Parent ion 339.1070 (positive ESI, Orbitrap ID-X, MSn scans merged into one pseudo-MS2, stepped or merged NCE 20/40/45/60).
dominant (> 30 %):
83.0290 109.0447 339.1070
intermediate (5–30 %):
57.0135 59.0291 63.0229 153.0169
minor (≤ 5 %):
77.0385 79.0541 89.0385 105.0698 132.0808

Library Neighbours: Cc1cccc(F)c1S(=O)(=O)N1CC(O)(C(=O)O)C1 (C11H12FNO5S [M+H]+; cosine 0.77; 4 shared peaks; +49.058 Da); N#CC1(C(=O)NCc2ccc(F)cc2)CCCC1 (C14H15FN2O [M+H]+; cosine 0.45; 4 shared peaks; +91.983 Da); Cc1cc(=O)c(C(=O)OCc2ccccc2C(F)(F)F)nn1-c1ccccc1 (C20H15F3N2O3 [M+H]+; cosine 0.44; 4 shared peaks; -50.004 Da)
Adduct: [M+H]+
Neutral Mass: 338.1001
Formula: C18H15FN4S
Fragments: 109.0447 C7H6F+, 89.0385 C7H5+
Smiles: Cc1cc(C)cc(-c2nnc3sc(Cc4ccc(F)cc4)nn23)c1
